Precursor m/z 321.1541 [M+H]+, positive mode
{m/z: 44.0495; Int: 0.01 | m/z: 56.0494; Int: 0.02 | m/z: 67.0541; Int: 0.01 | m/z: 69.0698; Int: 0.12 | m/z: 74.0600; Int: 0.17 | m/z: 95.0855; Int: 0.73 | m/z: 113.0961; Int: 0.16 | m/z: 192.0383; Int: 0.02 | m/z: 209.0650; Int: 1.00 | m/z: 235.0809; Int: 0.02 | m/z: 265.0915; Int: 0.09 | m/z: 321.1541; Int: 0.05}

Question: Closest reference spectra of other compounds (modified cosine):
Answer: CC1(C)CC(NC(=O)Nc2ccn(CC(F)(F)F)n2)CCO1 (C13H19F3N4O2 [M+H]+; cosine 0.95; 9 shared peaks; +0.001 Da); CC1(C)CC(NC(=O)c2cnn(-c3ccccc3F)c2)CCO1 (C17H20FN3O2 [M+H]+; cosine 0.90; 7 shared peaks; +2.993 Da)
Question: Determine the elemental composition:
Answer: C13H19F3N4O2
Question: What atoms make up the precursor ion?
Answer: C13H20F3N4O2+
Question: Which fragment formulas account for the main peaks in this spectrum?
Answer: 209.0650 C6H8F3N4O+, 95.0855 C7H11+, 74.0600 C3H8NO+
Question: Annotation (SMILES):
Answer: CC1(C)CC(NC(=O)Nc2cnn(CC(F)(F)F)c2)CCO1
Question: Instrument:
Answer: Orbitrap ID-X
Question: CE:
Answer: NCE 20
